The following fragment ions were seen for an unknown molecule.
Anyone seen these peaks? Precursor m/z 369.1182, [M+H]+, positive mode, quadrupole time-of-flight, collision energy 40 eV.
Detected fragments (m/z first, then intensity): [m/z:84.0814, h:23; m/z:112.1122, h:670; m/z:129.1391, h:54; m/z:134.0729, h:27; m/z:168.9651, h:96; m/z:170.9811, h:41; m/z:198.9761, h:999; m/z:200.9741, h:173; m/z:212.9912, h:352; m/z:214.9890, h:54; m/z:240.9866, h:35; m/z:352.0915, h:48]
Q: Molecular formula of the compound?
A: C17H25BrN2O2
Q: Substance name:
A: 1-[3-(1-aminoethyl)piperidin-1-yl]-3-(5-bromo-2-methoxyphenyl)propan-1-one
Q: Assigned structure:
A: COc1ccc(Br)cc1CCC(=O)N1CCCC(C(C)N)C1
